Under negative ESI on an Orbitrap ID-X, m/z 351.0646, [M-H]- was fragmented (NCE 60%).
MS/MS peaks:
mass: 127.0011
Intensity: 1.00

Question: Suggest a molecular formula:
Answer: C16H17FN2O2S2
Question: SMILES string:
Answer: CC(=O)c1sc(NC(=O)CCCSc2ccc(F)cc2)nc1C
